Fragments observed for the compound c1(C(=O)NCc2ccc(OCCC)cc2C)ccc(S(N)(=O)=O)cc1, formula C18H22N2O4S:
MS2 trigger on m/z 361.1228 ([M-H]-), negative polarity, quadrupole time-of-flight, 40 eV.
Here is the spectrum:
361.123:30[C18H21N2O4S-] 317.054:23 298.145:4 298.125:3 297.160:100 181.006:5[C7H5N2O2S-] 156.013:11[C6H6NO2S-] 155.005:42[C6H5NO2S-] 149.099:5 134.049:87 131.053:5 92.050:58[C6H6N-]
CCS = 203.9
